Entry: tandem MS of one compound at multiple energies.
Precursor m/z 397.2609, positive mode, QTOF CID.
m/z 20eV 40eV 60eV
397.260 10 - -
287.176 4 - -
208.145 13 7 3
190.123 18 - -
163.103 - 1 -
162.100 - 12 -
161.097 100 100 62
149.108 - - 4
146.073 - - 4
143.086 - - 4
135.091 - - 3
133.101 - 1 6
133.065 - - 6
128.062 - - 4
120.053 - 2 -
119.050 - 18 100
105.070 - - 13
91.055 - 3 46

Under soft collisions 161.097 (C11H13O+) leads; under hard collisions 119.050 (C8H7O+) leads.
Question: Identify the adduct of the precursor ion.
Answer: [M+H]+
Question: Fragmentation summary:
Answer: 208.145 C11H18N3O+, 190.123 C12H16NO+, 161.097 C11H13O+, 119.050 C8H7O+, 105.070 C8H9+, 91.055 C7H7+
Question: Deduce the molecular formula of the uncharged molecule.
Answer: C23H32N4O2
Question: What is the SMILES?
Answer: Cc1nn(C)c(C)c1C1C(CNCc2cccc3c2OC(C)(C)C3)CC(=O)N1C
